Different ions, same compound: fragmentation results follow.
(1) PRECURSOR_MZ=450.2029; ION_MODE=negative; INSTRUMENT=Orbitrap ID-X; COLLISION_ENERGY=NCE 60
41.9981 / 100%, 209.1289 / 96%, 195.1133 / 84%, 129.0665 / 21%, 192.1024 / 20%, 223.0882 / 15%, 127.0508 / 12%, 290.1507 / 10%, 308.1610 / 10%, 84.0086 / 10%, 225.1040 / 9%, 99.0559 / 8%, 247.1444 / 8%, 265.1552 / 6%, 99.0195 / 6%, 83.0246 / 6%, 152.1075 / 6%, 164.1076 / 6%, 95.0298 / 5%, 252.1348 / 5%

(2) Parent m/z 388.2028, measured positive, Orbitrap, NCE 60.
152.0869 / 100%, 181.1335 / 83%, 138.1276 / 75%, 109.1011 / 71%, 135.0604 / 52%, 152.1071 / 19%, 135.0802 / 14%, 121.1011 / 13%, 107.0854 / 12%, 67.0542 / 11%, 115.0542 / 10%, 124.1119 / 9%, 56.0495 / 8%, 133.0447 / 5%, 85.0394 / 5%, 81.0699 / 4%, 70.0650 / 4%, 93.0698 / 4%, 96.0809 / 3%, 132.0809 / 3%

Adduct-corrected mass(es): 405.2047 from 450.2029 as [M+HCOO]-; 405.2061 from 388.2028 as [M+H-H2O]+.
formula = C21H28FN3O4
fragments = from the [M+HCOO]- precursor, 209.1289 C11H17N2O2-, 195.1133 C10H15N2O2-, 192.1024 C11H14NO2-, 129.0665 C5H9N2O2-, 41.9981 CNO-
smiles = c1cc(F)ccc1C(O)C(C)NC(=O)CN1C(=O)NC2(CC(C)CC(C)C2)C1=O
